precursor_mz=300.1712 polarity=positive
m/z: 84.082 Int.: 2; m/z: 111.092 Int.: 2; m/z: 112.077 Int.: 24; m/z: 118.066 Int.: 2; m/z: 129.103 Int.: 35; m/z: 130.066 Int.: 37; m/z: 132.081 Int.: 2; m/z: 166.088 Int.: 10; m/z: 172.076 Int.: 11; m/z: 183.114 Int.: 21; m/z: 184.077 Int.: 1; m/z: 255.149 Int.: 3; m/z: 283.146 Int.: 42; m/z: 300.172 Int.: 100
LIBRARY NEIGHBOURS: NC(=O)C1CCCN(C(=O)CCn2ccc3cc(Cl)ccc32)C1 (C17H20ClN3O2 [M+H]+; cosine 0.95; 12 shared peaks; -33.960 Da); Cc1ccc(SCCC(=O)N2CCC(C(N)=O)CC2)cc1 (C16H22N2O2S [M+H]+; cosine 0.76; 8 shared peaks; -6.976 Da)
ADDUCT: [M+H]+
NEUTRAL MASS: 299.1634
CANDIDATE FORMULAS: C12H24F3N3S (-1.3 ppm), C17H21N3O2 (+1.8 ppm), C14H22FN3O3 (-2.0 ppm), C9H25N5O4S (+4.0 ppm), C10H26FN5S2 (+8.5 ppm); 23 CHNOPSFCl formulas within 10 ppm
FORMULA: C17H21N3O2
PRECURSOR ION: C17H22N3O2+
FRAGMENTS: 283.146 C17H19N2O2+, 130.066 C9H8N+, 129.103 C6H13N2O+
DIAGNOSTIC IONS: 84.082 = tetrahydropyridinium (piperidine type)
SMILES: NC(=O)C1CCCN(C(=O)CCn2ccc3ccccc32)C1
NAME: 1-[3-(1H-indol-1-yl)propanoyl]piperidine-3-carboxamide
INSTRUMENT: Bruker timsTOF Pro 2
COLLISION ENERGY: 20 eV
CCS: 164.7
